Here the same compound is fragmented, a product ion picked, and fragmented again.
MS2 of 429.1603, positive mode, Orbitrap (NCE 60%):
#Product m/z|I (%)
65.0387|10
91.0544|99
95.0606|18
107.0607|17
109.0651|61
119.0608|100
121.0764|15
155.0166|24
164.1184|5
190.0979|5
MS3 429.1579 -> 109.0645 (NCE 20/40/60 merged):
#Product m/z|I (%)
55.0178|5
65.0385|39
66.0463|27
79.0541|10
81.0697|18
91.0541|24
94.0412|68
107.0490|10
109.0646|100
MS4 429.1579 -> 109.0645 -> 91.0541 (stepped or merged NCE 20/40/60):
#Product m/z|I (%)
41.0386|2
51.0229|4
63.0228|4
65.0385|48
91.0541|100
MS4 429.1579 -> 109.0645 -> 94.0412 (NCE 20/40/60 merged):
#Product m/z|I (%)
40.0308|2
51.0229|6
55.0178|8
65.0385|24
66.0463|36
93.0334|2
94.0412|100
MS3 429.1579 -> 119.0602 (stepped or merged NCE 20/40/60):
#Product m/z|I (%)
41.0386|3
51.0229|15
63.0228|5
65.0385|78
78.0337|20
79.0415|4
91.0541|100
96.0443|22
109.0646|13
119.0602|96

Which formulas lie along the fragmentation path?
C21H25N4O4S+ -(C14H16N4O3S)-> C7H9O+ -(H2O)-> C7H7+
C21H25N4O4S+ -(C14H16N4O3S)-> C7H9O+ -(CH3)-> C6H6O+
C21H25N4O4S+ -(C14H18N2O4S)-> C7H7N2+
Question: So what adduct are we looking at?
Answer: [M+H]+
Question: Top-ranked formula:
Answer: C21H24N4O4S
Question: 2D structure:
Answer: Cc1ccc(S(=O)(=O)N2C(=O)CCC2C(=O)N2CCN(c3ccccn3)CC2)cc1
Question: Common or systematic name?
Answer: 1-(4-METHYLBENZENESULFONYL)-5-[4-(PYRIDIN-2-YL)PIPERAZINE-1-CARBONYL]PYRROLIDIN-2-ONE
